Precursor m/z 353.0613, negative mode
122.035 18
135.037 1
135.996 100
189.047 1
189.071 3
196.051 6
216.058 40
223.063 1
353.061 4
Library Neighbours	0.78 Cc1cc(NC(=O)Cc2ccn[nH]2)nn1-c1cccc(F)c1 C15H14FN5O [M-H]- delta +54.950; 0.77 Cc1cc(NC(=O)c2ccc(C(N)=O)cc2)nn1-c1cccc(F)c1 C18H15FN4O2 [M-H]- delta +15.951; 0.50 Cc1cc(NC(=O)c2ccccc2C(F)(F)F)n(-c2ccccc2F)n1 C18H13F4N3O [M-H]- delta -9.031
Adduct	[M-H]-
Candidate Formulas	C18H12ClFN4O (+0.6 ppm), C9H21Cl2FN4O3S (-2.7 ppm), C9H13F2N6O5P (+9.2 ppm); 136 CHNOPSFCl formulas within 10 ppm
Formula	C18H12ClFN4O
Fragments	196.051 C11H6N3O-; 135.996 C7H3ClN-; 122.035 C5H4N3O-
Groups	amide; nitrile; benzene ring; pyrazole; aryl fluoride; aryl chloride
Smiles	Cc1cc(NC(=O)c2ccc(C#N)c(Cl)c2)nn1-c1cccc(F)c1
Instrument	Bruker timsTOF Pro 2
Collision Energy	40 eV
Ccs	187.4
